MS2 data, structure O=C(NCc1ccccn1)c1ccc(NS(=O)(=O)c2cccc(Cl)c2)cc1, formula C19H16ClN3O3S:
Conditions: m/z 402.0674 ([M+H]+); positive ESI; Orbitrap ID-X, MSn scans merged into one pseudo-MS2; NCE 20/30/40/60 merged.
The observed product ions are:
large [30-100%]: 91.042; 119.036; 293.999; 402.067
medium [5-30%]: 63.023; 64.031; 65.038; 92.026; 92.049; 109.076; 110.060; 129.010; 139.006
small [0-5%]: 54.046; 109.052; 384.057
